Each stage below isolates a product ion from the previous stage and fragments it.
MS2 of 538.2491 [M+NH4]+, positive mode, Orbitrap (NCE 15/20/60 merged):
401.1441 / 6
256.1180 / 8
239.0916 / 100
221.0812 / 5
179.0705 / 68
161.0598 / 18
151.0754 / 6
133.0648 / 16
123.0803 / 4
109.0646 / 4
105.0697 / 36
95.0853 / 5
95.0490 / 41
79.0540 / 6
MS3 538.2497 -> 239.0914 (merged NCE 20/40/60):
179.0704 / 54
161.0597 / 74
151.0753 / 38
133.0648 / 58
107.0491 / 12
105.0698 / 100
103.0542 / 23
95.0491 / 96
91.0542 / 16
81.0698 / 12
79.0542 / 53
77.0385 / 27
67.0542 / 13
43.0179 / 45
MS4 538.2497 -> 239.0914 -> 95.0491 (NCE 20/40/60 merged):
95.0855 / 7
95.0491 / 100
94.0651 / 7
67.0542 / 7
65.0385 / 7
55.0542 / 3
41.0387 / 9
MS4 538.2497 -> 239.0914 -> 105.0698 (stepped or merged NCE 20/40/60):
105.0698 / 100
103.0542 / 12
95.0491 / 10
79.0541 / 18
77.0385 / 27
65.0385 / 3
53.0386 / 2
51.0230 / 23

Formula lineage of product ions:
C23H40NO13+ -(C11H25NO8)-> C12H15O5+ -(C6H8O4)-> C6H7O+
C23H40NO13+ -(C11H25NO8)-> C12H15O5+ -(C4H6O5)-> C8H9+
MolecularFormula: C23H36O13. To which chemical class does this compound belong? Lipids and lipid-like molecules > Prenol lipids > Terpene glycosides. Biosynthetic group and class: Terpenoids; Monoterpenoids; Iridoids monoterpenoids. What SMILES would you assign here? CC(=O)OCC1(O)C(O)CC2C(COC3OC(CO)C(O)C(O)C3O)=COC(OC(=O)CC(C)C)C21.
